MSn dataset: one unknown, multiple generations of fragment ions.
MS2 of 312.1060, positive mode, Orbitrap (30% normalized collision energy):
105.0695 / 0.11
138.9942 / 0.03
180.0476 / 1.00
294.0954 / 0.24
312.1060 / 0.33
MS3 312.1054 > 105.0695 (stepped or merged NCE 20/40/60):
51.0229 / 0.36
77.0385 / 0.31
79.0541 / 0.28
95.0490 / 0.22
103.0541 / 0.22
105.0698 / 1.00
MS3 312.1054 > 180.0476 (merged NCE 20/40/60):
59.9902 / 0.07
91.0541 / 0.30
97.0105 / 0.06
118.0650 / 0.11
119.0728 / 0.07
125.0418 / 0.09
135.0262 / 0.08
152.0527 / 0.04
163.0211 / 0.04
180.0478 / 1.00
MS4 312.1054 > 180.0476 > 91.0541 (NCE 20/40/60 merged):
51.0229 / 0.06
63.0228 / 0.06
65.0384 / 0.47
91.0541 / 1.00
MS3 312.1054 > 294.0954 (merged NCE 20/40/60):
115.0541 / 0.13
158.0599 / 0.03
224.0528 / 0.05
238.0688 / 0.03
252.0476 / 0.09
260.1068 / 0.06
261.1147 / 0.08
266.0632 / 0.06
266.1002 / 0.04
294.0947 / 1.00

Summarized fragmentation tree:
C18H18NO2S+ -(C10H9NO2S)-> C8H9+
C18H18NO2S+ -(C9H8O)-> C9H10NOS+ -(C2H3NOS)-> C7H7+
C18H18NO2S+ -(H2O)-> C18H16NOS+
How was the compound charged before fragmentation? [M+H]+. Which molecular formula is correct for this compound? C18H17NO2S. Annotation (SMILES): O=c1oc(CCc2ccccc2)nc2sc3c(c12)CCCC3.
